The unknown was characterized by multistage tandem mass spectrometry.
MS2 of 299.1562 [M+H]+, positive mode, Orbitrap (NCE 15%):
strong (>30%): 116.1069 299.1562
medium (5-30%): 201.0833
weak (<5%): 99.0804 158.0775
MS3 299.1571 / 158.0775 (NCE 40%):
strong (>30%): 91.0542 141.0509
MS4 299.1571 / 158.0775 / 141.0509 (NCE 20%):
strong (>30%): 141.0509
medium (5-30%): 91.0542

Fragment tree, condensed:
C15H21F2N2O2+, minus C7H11NO2 gives C8H10F2N+, minus H3N gives C8H7F2+
{"formula": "C15H20F2N2O2", "smiles": "CC1(C)OCCC1NC(=O)NCc1ccc(C(F)F)cc1"}
